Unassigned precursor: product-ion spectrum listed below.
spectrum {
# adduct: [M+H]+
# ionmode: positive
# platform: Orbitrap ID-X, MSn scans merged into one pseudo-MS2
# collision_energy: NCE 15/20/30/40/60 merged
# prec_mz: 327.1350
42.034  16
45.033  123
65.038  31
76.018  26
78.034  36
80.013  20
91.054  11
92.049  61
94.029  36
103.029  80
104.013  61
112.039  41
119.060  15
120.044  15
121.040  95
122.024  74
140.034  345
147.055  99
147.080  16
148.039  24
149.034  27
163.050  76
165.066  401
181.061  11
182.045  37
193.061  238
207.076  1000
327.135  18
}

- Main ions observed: 207.076 C10H11N2O3+; 193.061 C9H9N2O3+; 165.066 C8H9N2O2+; 147.055 C8H7N2O+; 45.033 C2H5O+
- State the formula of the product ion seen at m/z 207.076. C10H11N2O3+
- Give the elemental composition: C18H18N2O4
- What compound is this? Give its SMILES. COC(=O)c1cccc(C(=O)N2CCOc3ccccc3C2C)n1
